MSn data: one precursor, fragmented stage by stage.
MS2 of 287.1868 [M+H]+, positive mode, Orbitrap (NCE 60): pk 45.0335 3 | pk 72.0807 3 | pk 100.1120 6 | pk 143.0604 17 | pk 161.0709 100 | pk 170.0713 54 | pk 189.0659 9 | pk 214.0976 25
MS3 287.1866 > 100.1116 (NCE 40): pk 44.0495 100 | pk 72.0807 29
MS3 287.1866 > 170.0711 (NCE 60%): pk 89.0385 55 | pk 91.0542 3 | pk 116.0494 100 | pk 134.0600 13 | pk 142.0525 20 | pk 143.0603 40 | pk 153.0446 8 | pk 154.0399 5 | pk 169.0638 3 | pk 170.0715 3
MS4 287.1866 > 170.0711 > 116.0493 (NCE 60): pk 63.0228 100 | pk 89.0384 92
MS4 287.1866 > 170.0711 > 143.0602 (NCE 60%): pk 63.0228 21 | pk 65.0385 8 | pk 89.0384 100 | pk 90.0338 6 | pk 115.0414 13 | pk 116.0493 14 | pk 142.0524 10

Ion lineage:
C16H23N4O+ -(C10H9N3O)-> C6H14N+
C16H23N4O+ -(C6H15NO)-> C10H8N3+ -(C2H2N2)-> C8H6N+
C16H23N4O+ -(C6H15NO)-> C10H8N3+ -(CHN)-> C9H7N2+
{"formula": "C16H22N4O", "smiles": "CCN(CC)CCNC(=O)c1ccc2cc(N)ccc2n1"}
